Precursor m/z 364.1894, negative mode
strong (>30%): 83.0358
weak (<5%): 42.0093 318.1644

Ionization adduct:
[M-H]-
Proposed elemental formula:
C19H23N7O
Formula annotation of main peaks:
83.0358 C2H3N4-
Enter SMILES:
Cc1nnnn1C(Cc1ccccc1)C(=O)NCc1cccc(N(C)C)n1
Instrument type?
Orbitrap ID-X
CE:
NCE 15
